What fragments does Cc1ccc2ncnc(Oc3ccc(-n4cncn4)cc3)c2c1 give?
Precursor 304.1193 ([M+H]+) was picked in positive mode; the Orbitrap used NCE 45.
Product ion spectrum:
peak_mz,intensity
79.0543,116
106.0654,814
118.0655,167
134.0605,999
143.0608,91
144.0449,319
171.0674,139
304.1212,493
